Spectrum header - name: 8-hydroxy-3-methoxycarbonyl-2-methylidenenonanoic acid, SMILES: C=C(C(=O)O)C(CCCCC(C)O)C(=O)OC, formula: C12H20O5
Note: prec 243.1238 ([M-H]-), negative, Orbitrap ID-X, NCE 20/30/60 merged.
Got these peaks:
big peaks (30-100%): m/z 211.0968
mid-size peaks (5-30%): m/z 57.0342 / 83.0499 / 97.0655 / 123.0812 / 125.0968 / 138.0318 / 167.1073 / 169.0866 / 243.1226
small peaks (0-5%): m/z 41.0029 / 55.0186 / 69.0342 / 71.0499 / 155.1074 / 199.1332
